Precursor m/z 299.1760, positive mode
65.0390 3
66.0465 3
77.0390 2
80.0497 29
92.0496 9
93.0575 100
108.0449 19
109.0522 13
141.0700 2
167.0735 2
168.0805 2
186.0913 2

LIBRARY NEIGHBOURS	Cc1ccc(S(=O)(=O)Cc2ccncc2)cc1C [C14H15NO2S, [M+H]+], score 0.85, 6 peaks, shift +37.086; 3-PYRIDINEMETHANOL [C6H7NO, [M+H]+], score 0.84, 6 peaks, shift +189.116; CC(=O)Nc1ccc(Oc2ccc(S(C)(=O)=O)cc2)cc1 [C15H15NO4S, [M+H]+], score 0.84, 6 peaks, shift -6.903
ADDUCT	[M+H]+
NEUTRAL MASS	298.1681
FORMULA	C18H22N2O2
GROUPS	amide, secondary amine, benzene ring
SMILES	CC(C)(C)NCC(=O)Nc1ccccc1Oc1ccccc1
INSTRUMENT	Bruker timsTOF Pro 2
COLLISION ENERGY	60 eV
CCS	171.9
